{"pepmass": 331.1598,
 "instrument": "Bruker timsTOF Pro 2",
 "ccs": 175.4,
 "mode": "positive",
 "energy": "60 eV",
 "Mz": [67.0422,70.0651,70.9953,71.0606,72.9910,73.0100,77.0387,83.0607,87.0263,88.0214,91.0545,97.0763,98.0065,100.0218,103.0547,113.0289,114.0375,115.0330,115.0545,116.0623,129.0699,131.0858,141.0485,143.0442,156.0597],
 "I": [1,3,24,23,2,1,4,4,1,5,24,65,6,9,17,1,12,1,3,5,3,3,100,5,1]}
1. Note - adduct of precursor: [M+H]+
2. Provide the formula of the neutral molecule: C17H22N4OS
3. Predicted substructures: aniline nitrogen; urea; benzene ring; thiazole
4. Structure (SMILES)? CN(C)c1nc(CNC(=O)NCC2(c3ccccc3)CC2)cs1
